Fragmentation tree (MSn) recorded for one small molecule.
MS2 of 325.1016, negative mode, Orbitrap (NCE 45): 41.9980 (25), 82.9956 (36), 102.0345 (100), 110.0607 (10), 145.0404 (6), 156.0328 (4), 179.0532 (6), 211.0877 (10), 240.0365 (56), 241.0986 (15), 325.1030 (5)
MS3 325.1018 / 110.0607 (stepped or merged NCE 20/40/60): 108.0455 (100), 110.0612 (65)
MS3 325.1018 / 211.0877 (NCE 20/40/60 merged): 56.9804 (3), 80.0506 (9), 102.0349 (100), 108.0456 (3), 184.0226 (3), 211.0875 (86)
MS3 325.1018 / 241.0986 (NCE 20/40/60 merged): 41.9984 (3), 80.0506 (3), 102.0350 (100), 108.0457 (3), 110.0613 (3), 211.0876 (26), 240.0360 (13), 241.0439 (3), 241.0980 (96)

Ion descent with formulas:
C18H17N2O2S-, minus C12H9NOS gives C6H8NO-
C18H17N2O2S-, minus C5H6OS gives C13H11N2O-
C18H17N2O2S-, minus C4H4S gives C14H13N2O2-
{"adduct": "[M-H]-", "formula": "C18H18N2O2S", "smiles": "N#Cc1cccc(C(=O)NC(c2cccs2)C2CCOCC2)c1"}
